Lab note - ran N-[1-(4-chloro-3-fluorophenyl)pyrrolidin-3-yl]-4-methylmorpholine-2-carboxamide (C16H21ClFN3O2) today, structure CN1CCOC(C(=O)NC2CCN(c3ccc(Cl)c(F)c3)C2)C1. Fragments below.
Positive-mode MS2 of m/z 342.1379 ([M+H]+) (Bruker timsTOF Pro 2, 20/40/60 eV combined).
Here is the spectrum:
MZ=70.065|INT=16(C4H8N+) MZ=72.081|INT=7(C4H10N+) MZ=100.076|INT=73(C5H10NO+) MZ=128.990|INT=4(C6H3ClF+)
MZ=139.056|INT=2 MZ=156.002|INT=6(C7H4ClFN+) MZ=158.017|INT=2(C7H6ClFN+) MZ=196.033|INT=3(C10H8ClFN+)
MZ=198.049|INT=9(C10H10ClFN+) MZ=342.138|INT=100(C16H22ClFN3O2+)
Ion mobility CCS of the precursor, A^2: 182.2
